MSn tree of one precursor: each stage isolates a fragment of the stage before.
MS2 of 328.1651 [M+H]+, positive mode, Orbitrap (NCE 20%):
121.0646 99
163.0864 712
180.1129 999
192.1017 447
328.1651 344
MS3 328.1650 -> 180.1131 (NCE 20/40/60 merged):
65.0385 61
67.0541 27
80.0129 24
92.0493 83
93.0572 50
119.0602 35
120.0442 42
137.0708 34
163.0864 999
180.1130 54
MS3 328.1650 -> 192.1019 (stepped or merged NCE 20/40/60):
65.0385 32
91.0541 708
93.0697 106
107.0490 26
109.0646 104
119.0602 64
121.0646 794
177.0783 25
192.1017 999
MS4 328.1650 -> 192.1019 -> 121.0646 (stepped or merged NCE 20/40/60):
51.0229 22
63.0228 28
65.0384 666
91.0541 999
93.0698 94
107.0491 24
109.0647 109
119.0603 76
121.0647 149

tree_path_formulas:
C18H22N3O3+ -(C9H8O2)-> C9H14N3O+
C18H22N3O3+ -(C7H8N2O)-> C11H14NO2+ -(C3H5NO)-> C8H9O+
{"formula": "C18H21N3O3", "smiles": "COc1ccccc1CC(=O)NCCn1nc(C2CC2)ccc1=O"}
